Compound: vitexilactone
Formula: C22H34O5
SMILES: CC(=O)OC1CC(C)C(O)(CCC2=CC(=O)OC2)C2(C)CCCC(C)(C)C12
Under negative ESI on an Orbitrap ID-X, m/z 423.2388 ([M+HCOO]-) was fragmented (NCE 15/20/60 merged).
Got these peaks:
44.9978|100 "CHO2-"
59.0134|34 "C2H3O2-"
317.2104|4 "C20H29O3-"
377.2313|7 "C22H33O5-"
423.2371|12
